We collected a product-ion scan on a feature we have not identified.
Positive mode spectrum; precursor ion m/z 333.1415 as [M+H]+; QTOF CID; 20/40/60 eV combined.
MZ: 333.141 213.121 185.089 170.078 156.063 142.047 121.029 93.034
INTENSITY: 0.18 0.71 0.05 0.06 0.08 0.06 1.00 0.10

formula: C18H18F2N2O2
smiles: O=C(c1ccccc1O)N1CCCN(c2ccc(F)c(F)c2)CC1
